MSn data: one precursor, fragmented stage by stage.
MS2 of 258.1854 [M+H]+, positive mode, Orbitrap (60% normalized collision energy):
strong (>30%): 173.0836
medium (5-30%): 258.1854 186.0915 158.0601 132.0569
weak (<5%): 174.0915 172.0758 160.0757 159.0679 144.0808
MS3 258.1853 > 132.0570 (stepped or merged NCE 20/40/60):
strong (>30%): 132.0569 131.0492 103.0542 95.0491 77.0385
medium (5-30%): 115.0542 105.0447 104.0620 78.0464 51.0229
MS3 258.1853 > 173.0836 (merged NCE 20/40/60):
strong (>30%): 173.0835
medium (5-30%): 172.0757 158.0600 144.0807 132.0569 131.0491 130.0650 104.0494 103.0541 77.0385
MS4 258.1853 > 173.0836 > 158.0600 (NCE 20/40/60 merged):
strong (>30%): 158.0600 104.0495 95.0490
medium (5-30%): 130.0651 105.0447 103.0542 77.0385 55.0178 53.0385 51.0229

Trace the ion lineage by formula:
C17H24NO+ -(C6H13)-> C11H11NO+ -(CH3)-> C10H8NO+
Formula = C17H23NO
Class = Quinolines and derivatives
Smiles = CCCCCCCc1cc(=O)c2ccccc2n1C
Name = Schinifoline
